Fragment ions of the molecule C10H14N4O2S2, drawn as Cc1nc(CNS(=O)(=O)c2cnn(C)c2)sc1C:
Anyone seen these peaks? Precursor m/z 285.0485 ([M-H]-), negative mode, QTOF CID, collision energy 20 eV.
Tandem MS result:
strong (>30%): 112.023 [C5H6NS-] 145.008 [C4H5N2O2S-] 285.049 [C10H13N4O2S2-]
medium (5-30%): 81.046 [C4H5N2-]
